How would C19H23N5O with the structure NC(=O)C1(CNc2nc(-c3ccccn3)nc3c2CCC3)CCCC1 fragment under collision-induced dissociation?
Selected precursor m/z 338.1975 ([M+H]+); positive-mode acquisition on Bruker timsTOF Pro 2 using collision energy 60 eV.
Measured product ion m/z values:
≤ 5 % | 104.050
5–30 % | 67.054 78.034 80.050 81.070 105.045 211.097 213.114 239.092
> 30 % | 94.065 121.076 196.087 225.114
